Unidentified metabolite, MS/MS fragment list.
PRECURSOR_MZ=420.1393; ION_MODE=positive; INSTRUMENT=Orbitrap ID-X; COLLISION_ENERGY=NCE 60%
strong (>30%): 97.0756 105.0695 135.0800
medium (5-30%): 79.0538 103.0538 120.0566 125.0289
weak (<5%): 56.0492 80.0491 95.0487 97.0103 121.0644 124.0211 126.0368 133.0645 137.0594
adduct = [M+H]+
formula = C20H25N3O3S2
smiles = COc1ccc(CCS(=O)(=O)NCC(c2ccsc2)n2nc(C)cc2C)cc1
